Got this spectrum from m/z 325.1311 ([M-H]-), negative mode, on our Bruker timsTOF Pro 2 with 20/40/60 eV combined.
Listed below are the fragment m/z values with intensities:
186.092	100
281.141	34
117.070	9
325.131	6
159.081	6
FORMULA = C17H18N4O3
SMILES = Cc1nnc2n1CC(C(=O)O)N(C(=O)c1cccc3c1CCC3)C2
